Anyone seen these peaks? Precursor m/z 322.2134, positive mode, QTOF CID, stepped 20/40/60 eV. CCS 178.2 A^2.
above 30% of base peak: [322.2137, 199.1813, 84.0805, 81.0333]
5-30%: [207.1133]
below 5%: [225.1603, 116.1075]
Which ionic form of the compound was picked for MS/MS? [M+H]+
Suggest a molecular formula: C17H27N3O3
Structure, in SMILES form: O=C(NCc1ccco1)N1CCCC1CN1CC(C)OC(C)C1
